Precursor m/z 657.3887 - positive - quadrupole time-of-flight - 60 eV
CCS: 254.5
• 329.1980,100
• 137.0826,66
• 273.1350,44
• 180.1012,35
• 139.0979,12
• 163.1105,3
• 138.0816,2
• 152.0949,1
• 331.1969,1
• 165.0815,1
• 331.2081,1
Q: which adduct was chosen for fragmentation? [2M+H]+. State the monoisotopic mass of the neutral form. 328.1899. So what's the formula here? C18H24N4O2. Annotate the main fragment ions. 329.1980 C18H25N4O2+; 273.1350 C14H17N4O2+; 139.0979 C6H11N4+; 137.0826 C6H9N4+. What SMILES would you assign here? Cc1nnc2n1CCN(C(=O)COc1ccccc1C(C)(C)C)C2.
